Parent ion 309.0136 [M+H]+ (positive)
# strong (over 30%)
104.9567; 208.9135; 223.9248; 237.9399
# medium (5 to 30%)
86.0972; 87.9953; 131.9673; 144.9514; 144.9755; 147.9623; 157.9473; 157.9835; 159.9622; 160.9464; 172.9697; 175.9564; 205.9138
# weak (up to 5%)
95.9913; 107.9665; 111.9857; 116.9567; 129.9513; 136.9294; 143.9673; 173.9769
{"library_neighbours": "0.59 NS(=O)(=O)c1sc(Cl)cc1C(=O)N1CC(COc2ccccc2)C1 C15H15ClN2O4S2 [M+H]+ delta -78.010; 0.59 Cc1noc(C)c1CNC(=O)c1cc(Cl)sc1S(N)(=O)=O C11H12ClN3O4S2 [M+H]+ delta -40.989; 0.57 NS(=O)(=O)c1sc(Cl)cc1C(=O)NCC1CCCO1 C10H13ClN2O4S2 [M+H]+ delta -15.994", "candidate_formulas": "C10H13ClN2O3S2 (+2.3 ppm), C11H6ClFN6S (+5.2 ppm), C6H11Cl2FN4O5 (-8.9 ppm), C10H6Cl2N8 (-9.5 ppm); 84 CHNOPSFCl formulas within 10 ppm", "formula": "C10H13ClN2O3S2", "groups": "amide; sulfonamide; thiophene; aryl chloride", "smiles": "CN(CC1CC1)C(=O)c1cc(Cl)sc1S(N)(=O)=O", "name": "5-chloro-N-(cyclopropylmethyl)-N-methyl-2-sulfamoylthiophene-3-carboxamide", "instrument": "Bruker timsTOF Pro 2", "collision_energy": "40 eV", "ccs": "161.3"}
